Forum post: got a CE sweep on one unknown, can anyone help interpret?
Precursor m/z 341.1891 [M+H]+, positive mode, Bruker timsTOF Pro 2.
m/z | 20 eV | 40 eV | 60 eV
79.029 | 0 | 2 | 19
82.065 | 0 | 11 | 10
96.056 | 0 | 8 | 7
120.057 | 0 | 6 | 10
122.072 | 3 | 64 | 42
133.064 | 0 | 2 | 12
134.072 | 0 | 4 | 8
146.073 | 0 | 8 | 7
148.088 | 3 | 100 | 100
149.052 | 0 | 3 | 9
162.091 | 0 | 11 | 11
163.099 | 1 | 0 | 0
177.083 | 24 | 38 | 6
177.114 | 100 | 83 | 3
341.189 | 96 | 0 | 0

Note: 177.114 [C9H13N4+] is the top peak at low CE, replaced by 148.088 [C8H10N3+] once the energy is high.
Q: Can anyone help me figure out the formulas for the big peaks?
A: 177.114 C9H13N4+; 177.083 C10H10FN2+; 162.091 C8H10N4+; 148.088 C8H10N3+; 122.072 C6H8N3+; 82.065 C5H8N+; 79.029 C4H3N2+
Q: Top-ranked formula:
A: C18H21FN6
Q: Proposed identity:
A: 1-ethyl-5-fluoro-2-{[4-(pyrimidin-2-yl)piperazin-1-yl]methyl}-1H-1,3-benzodiazole
Q: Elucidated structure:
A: c12cc(F)ccc1n(CC)c(CN1CCN(c3ncccn3)CC1)n2
